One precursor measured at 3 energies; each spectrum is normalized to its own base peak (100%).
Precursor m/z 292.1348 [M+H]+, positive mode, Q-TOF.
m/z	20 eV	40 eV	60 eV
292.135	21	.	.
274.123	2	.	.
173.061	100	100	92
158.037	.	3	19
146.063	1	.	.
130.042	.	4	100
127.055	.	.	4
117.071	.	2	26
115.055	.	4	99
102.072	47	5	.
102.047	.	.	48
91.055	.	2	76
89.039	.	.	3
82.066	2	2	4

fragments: 130.042 C6H7FO2+, 115.055 C6H8FO+, 102.072 C5H9FN+, 102.047 C5H7FO+, 91.055 C4H8FO+
formula: C16H18FNO3
smiles: CCc1ccc2occ(C(=O)N3CC(F)CC3CO)c2c1
